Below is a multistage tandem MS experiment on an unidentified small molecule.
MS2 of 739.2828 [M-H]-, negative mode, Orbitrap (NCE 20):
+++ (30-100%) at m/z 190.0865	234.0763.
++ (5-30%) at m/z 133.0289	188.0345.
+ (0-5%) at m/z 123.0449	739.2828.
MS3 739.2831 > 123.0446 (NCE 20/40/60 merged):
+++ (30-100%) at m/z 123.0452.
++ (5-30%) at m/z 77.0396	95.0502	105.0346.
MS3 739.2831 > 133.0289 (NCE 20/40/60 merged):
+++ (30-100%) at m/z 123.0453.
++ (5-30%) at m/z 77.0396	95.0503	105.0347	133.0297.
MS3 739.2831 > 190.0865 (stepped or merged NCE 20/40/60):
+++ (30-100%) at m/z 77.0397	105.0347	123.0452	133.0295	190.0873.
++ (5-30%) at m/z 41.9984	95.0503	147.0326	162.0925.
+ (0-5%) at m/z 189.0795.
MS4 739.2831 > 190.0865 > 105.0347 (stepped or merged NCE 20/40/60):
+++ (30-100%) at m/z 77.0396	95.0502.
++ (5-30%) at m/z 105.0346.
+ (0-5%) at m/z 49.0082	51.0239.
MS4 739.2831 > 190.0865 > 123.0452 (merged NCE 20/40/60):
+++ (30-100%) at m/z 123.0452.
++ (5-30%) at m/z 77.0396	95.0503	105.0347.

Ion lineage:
C37H47N4O8S2- -(C29H42N4O6S2)-> C8H5O2-
C37H47N4O8S2- -(C26H35N3O6S2)-> C11H12NO2- -(C4H7NO)-> C7H5O-
Question: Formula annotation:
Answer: C37H48N4O8S2
Question: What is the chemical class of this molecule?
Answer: Amino acids, peptides, and analogues
Question: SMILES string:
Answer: CCCCC1(CCCC)CN(c2ccccc2)c2cc(SC)c(OCC(=O)NC(C(=O)NC(CC)C(=O)O)c3ccc(O)cc3)cc2S(=O)(=O)N1
Question: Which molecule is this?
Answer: Odevixibat
